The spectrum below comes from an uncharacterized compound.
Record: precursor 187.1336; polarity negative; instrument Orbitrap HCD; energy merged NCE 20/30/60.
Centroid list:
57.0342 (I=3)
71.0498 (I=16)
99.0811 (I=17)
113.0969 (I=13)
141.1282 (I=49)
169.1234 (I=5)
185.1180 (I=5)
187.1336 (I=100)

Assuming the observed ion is [M-H]-, M is 187.1336 + 1.0073 = 188.1409 Da.
At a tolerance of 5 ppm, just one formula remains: C10H20O3, with -2.0 ppm error and an RDBE of 1.
My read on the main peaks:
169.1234 C10H17O2-, loss of water (H2O)
141.1282 C9H17O-, loss of formic acid (or H2O + CO) (CH2O2)
113.0969 C7H13O-, loss of C3H6O2 (methyl acetate or propionic acid)
99.0811 C6H11O-, loss of C4H8O2
71.0498 C4H7O-, loss of C6H12O2
Predicted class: Fatty Acyls / Fatty acids and conjugates
The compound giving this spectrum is 5-hydroxydecanoic acid, C10H20O3, SMILES C(CCCC)C(O)CCCC(=O)O.
